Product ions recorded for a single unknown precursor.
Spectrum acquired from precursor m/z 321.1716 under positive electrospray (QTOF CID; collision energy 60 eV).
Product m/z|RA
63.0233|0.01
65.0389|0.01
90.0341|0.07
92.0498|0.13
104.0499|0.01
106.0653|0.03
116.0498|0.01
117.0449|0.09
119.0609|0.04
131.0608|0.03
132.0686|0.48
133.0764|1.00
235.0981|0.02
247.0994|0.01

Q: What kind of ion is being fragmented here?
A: [M+H]+
Q: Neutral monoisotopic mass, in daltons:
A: 320.1637
Q: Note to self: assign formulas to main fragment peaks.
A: 133.0764 C8H9N2+, 132.0686 C8H8N2+, 92.0498 C6H6N+
Q: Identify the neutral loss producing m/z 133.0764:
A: C11H12N2O
Q: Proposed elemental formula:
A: C19H20N4O
Q: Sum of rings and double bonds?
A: 12
Q: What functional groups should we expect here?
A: amide, aniline nitrogen, nitrile, benzene ring, pyridine
Q: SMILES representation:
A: Cc1nc(C(=O)N2CC(C(C)C)Nc3ccccc32)ccc1C#N
